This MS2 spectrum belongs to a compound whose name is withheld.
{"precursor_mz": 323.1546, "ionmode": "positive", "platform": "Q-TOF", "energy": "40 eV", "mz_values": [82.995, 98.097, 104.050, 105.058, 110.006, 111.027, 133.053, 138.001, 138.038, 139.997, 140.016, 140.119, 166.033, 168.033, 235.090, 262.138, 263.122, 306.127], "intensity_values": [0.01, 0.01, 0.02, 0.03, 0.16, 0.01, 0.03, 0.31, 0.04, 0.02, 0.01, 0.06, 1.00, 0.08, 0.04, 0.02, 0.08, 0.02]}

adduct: [M+H]+
formula: C15H22N4O2S
smiles: CCSc1ccc(C(=O)N2CCCCC2CNC(N)=O)cn1
name: ({1-[6-(ethylsulfanyl)pyridine-3-carbonyl]piperidin-2-yl}methyl)urea
